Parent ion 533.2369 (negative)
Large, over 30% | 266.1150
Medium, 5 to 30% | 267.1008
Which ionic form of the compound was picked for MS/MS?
[2M-H]-
Molecular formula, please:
C12H17N3O4
Annotate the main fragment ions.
266.1150 C12H16N3O4-
Which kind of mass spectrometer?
Bruker timsTOF Pro 2
Collision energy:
20 eV
Collision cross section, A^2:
217.9
